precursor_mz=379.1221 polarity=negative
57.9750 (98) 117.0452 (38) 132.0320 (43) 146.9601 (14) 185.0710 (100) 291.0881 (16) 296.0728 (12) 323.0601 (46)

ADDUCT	[M-H]-
FORMULA	C20H20N4O2S
GROUPS	amide, methoxy, aniline nitrogen, benzene ring
SMILES	COc1ccc(N(C)c2nnc(-c3ccc(NC(=O)C4CC4)cc3)s2)cc1
INSTRUMENT	Orbitrap ID-X
COLLISION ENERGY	NCE 60%
